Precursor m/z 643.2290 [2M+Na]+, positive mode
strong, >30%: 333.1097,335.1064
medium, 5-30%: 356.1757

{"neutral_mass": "310.1197", "formula": "C14H19ClN4O2", "instrument": "Bruker timsTOF Pro 2", "collision_energy": "40 eV", "ccs": "250.9"}
